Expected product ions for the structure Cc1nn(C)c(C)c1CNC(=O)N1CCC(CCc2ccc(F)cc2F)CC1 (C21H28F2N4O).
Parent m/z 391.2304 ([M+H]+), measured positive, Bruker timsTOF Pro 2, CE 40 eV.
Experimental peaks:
109.0762=2.7 [C6H9N2+]
111.0920=41.2 [C6H11N2+]
123.0922=95.9 [C7H11N2+]
127.0357=10.9 [C7H5F2+]
166.0979=100.0 [C8H12N3O+]
226.1412=6.3 [C13H18F2N+]
252.1202=5.0 [C14H16F2NO+]
CCS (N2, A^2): 198.0
